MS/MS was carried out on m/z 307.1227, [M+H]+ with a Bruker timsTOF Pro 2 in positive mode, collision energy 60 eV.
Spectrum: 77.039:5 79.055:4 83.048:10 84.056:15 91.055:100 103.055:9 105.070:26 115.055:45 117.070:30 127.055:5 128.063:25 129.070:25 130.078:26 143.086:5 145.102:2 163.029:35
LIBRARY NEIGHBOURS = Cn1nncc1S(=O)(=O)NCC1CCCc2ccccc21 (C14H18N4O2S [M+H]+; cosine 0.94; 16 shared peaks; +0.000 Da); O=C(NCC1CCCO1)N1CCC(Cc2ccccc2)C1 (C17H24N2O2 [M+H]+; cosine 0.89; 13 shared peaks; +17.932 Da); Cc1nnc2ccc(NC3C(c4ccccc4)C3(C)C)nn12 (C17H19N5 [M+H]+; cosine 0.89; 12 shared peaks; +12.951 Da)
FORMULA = C14H18N4O2S
FRAGMENTS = 117.070 C9H9+; 115.055 C9H7+; 91.055 C7H7+
DIAGNOSTIC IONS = 91.055 = benzyl/tropylium, 77.039 = phenyl
GROUPS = sulfonamide, benzene ring
SMILES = Cn1nncc1S(=O)(=O)NC1C(c2ccccc2)C1(C)C
